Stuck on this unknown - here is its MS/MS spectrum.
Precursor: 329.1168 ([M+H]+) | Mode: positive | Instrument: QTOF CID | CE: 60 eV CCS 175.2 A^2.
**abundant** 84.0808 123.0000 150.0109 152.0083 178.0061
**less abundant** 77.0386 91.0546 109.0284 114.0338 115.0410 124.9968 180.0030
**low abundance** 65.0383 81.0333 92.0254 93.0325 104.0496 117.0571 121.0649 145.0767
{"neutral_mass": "328.1091", "precursor_ion": "C17H18ClN4O+", "fragments": "178.0061 C9H5ClNO+; 150.0109 C8H5ClN+; 114.0338 C8H4N+; 84.0808 C5H10N+; 77.0386 C6H5+", "diagnostic_ions": "84.0808 = tetrahydropyridinium (piperidine type); 77.0386 = phenyl", "formula": "C17H17ClN4O", "rdbe": "11", "groups": "amide; benzene ring; indole; piperidine; pyrazole; aryl chloride", "smiles": "O=C(c1c[nH]c2cc(Cl)ccc12)N1CCCC(n2cccn2)C1"}
